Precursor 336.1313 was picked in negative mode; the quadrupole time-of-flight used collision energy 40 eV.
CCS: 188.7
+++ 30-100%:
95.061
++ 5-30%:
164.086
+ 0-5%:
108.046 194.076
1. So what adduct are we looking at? [M-H]-
2. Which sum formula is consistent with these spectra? C15H20FN5OS
3. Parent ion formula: C15H19FN5OS-
4. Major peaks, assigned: 108.046 C6H6NO-; 95.061 C5H7N2-
5. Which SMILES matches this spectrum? Cc1cc(CC(=O)NCC2CC(F)CN2Cc2nccs2)n[nH]1
6. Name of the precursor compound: N-{[(2S,4S)-4-fluoro-1-[(1,3-thiazol-2-yl)methyl]pyrrolidin-2-yl]methyl}-2-(5-methyl-1H-pyrazol-3-yl)acetamide
